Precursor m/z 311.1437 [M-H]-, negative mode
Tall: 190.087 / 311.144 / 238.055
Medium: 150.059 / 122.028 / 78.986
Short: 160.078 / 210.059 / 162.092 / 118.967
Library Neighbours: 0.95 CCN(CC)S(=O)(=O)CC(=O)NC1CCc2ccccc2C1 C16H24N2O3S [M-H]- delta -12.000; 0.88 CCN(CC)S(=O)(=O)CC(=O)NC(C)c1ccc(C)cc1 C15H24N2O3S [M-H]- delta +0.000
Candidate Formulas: C15H24N2O3S (+0.7 ppm), C15H22ClFN4 (-2.3 ppm), C14H29ClO3S (-5.2 ppm), C11H26ClN4O2P (+8.9 ppm); 35 CHNOPSFCl formulas within 10 ppm
Formula: C15H24N2O3S
Neutral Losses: C4H11N (diethylamine) to 238.055
Rdbe: 5
Smiles: CCN(CC)S(=O)(=O)CC(=O)NCCCc1ccccc1
Instrument: Bruker timsTOF Pro 2
Collision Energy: 20 eV
Ccs: 177.6
